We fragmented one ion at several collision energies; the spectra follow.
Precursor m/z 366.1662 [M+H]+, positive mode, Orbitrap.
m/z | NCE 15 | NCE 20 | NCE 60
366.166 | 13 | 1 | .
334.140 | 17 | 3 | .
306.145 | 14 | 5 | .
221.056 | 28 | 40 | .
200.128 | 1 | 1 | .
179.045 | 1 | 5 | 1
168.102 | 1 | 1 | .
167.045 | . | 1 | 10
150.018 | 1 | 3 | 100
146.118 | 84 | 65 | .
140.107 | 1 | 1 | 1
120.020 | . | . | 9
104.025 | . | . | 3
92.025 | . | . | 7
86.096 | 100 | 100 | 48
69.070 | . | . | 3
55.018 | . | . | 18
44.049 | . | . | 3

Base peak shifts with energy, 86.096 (C5H12N+) first, then 150.018 (C7H4NO3+) at the top of the ramp.
1. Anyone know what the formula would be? C17H23N3O6
2. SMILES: COC(=O)C(CC(C)C)NC(=O)CCNC(=O)c1ccc([N+](=O)[O-])cc1
